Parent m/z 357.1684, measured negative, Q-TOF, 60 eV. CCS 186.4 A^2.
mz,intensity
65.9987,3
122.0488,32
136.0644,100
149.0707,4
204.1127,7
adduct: [M-H]-
formula: C17H22N6O3
precursor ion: C17H21N6O3-
fragments: 204.1127 C11H14N3O-; 149.0707 C8H9N2O-
smiles: CCc1cc(O)nc(CN2CCCC2c2nc(C(=O)NC3CC3)no2)n1
name: N-cyclopropyl-5-{1-[(4-ethyl-6-hydroxypyrimidin-2-yl)methyl]pyrrolidin-2-yl}-1,2,4-oxadiazole-3-carboxamide
